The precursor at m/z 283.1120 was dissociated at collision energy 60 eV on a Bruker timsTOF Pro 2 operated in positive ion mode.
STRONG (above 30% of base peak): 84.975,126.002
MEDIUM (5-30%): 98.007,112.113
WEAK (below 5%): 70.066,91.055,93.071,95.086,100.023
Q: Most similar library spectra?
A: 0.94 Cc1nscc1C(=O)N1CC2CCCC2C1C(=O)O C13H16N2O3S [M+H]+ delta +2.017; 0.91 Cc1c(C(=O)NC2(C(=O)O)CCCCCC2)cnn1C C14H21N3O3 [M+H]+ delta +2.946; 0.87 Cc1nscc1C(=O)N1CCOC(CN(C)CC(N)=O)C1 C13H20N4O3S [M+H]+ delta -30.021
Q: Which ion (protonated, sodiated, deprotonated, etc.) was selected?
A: [M+H]+
Q: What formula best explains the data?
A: C13H18N2O3S
Q: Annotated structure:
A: Cc1nscc1C(=O)NC1(C(=O)O)CCCCCC1
